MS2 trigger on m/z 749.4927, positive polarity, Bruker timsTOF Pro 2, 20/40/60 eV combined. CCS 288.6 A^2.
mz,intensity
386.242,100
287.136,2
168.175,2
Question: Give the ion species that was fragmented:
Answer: [2M+Na]+
Question: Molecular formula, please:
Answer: C20H33N3O3
Question: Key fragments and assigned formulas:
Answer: 386.242 C20H33N3NaO3+
Question: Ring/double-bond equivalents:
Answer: 6
Question: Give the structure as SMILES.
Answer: CC1CCN(C(CNC(=O)c2coc(C3CCOCC3)n2)C(C)C)CC1
